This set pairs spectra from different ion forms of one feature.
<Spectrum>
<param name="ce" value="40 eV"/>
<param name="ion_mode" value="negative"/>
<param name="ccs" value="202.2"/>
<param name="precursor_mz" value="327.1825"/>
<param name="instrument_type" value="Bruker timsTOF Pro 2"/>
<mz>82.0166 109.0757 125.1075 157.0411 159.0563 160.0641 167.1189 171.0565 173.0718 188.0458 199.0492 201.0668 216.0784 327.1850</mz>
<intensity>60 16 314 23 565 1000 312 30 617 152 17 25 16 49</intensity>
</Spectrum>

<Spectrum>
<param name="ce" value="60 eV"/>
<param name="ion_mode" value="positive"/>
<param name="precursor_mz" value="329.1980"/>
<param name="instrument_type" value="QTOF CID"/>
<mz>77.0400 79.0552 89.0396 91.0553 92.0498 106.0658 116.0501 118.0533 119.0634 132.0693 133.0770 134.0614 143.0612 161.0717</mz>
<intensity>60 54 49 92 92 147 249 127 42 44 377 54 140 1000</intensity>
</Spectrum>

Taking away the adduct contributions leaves 328.1898 from 327.1825 as [M-H]-; 328.1907 from 329.1980 as [M+H]+.
FORMULA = C18H24N4O2
FRAGMENTS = from the [M+H]+ precursor, 161.0717 C9H9N2O+, 143.0612 C9H7N2+, 133.0770 C8H9N2+, 116.0501 C8H6N+, 106.0658 C7H8N+
SMILES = O=c1[nH]c(C)c(CCc2nc(C(C)(CC)CC)no2)c(C)c1C#N
